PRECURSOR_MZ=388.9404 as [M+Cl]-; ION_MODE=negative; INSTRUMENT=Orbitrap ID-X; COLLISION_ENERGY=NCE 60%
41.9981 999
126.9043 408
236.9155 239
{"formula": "C9H11IN2O5", "class": "Pyrimidine 2-deoxyribonucleosides", "smiles": "O=c1[nH]c(=O)n(C2CC(O)C(CO)O2)cc1I", "name": "idoxuridine"}
